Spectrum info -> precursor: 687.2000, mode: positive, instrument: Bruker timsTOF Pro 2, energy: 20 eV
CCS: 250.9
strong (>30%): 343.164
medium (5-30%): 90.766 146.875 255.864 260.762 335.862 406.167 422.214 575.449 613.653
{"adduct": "[2M+H]+", "formula": "C17H14FN3O4"}
